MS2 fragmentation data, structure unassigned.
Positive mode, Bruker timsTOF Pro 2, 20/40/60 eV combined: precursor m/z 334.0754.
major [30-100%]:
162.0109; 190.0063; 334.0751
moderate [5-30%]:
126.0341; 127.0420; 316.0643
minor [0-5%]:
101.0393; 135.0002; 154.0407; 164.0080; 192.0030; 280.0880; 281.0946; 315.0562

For [M+H]+ the neutral molecule weighs 334.0754 - 1.0073 = 333.0681.
Only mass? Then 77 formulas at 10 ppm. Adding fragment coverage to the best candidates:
C7H15ClF2N7O2P -0.1 ppm, 87%
C16H13ClFN3O2 +0.3 ppm, 85%
C15H13FN3O3P +0.8 ppm, 86%
C12H14F2N3O4P -2.6 ppm, 86%
C19H12ClN3O +3.7 ppm, 97%
Final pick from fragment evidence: C19H12ClN3O, at +3.7 ppm, RDBE 15.
With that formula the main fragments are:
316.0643 C19H11ClN3+, loss of water (H2O)
190.0063 C10H5ClNO+, loss of C9H8N2
162.0109 C9H5ClN+, loss of C10H8N2O
127.0420 C9H5N+, loss of C10H8ClN2O
126.0341 C9H4N+, loss of C10H9ClN2O
Here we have 6-chloro-N-(quinolin-8-yl)quinoline-8-carboxamide, C19H12ClN3O, whose SMILES is O=C(Nc1cccc2cccnc12)c1cc(Cl)cc2cccnc12.
